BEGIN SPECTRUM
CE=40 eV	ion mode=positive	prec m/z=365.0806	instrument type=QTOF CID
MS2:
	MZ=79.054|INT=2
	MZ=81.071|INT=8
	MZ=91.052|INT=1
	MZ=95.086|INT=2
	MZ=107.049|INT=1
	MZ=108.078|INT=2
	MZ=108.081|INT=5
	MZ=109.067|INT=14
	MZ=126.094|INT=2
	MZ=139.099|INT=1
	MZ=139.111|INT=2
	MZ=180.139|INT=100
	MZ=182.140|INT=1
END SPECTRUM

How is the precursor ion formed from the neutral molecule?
[M+Na]+
Neutral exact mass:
342.0902
Molecular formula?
C16H20Cl2N2O2
Functional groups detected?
amide, pyridine, aryl chloride
Assigned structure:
CC(C)(COc1ncc(Cl)cc1Cl)NC(=O)C1C2CCCC21
